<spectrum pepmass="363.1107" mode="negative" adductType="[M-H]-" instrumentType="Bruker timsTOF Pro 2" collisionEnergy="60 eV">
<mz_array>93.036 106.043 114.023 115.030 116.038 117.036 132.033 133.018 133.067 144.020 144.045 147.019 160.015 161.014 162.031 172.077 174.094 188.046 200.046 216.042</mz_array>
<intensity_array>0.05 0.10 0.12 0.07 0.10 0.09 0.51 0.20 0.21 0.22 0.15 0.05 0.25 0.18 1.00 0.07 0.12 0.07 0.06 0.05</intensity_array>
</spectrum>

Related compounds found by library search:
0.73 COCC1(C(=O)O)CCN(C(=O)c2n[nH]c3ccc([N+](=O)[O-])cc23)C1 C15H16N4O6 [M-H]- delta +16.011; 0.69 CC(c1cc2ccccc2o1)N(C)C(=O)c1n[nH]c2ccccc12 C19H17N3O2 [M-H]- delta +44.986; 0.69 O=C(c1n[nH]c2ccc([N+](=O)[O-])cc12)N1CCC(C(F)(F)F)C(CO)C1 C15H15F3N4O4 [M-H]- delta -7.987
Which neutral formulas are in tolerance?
C19H16N4O4 (+2.3 ppm), C12H25FO9S (-6.5 ppm), C13H20F4O7 (+9.5 ppm); 111 CHNOPSFCl formulas within 10 ppm
Formula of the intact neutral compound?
C19H16N4O4
Calculated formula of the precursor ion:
C19H15N4O4-
What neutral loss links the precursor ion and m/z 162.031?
C12H11NO2
Identify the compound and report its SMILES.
CC(c1cc2ccccc2o1)N(C)C(=O)c1n[nH]c2ccc([N+](=O)[O-])cc12
